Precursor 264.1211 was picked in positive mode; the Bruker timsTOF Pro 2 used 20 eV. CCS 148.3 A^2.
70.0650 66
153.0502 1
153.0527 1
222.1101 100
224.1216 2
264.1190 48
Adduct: [M+H-H2O]+
Candidate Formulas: C12H18F3NO3 (+1.8 ppm), C18H19NS (+2.0 ppm), C8H17F2N7S (+3.4 ppm), C15H17F2NO2 (+5.9 ppm); 17 CHNOPSFCl formulas within 10 ppm
Formula: C12H18F3NO3
Precursor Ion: C12H17F3NO2+
Smiles: C(F)(F)(F)C(C)(C)CC(=O)N1CCCC1CC(=O)O
